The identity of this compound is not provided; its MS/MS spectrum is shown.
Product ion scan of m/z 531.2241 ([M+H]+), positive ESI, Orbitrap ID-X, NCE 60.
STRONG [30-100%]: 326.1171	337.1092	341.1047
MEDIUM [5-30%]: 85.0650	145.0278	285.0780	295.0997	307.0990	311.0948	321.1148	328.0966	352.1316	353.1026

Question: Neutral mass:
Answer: 530.2152
Question: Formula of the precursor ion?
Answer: C28H35O10+
Question: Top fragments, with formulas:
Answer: 328.0966 C18H16O6+, 326.1171 C19H18O5+, 85.0650 C5H9O+
Question: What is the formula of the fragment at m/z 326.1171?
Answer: C19H18O5+
Question: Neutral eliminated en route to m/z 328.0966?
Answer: C10H19O4
Question: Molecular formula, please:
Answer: C28H34O10
Question: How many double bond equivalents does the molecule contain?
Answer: 12
Question: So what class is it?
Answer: Phenylpropanoids and polyketides / Tannins
Question: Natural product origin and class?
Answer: Shikimates and Phenylpropanoids; Lignans
Question: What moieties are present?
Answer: lactone; alcohol; methoxy; benzene ring
Question: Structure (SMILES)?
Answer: COc1cc2c(c(OC)c1OC)-c1c3cc4c(c1OCC(C)C(C)(O)C(=O)OC2C(C)(O)C(C)C3)OCO4
Question: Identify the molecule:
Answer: Gomisin D
